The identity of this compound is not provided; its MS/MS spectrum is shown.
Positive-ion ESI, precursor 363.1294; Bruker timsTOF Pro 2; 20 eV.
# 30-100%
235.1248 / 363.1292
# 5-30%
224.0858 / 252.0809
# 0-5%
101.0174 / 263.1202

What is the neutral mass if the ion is [M+H]+? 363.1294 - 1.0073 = 362.1221 Da.
Taking C17H19FN4O2S from the 106 candidates at 10 ppm (+2.3 ppm error, RDBE 10).
Working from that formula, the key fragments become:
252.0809 C11H14N3O2S+, loss of C6H6FN
235.1248 C13H16FN2O+, loss of C4H4N2OS
Q: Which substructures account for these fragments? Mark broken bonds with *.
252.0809 *C(=O)C1CCN(CC(=O)Nc2nccs2)CC1
235.1248 *CN1CCC(C(=O)Nc2ccc(F)cc2)CC1
Taken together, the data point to O=C(CN1CCC(C(=O)Nc2ccc(F)cc2)CC1)Nc1nccs1 (C17H19FN4O2S).
